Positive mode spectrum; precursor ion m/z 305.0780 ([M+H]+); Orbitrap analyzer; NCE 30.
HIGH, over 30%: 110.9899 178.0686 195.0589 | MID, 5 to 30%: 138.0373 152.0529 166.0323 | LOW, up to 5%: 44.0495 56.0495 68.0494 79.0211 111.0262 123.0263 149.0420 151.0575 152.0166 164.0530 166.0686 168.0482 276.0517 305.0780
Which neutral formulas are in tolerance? C15H16N2OS2 (+1.0 ppm), C9H14Cl2N8 (-3.7 ppm), C10H8F4N6O (+3.8 ppm); 33 CHNOPSFCl formulas within 5 ppm. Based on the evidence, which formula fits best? C15H16N2OS2. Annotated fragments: 195.0589 C9H11N2OS+, 178.0686 C10H12NS+, 110.9899 C5H3OS+. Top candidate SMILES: O=C(c1ccsc1)N1CC(N2CCc3sccc3C2)C1.
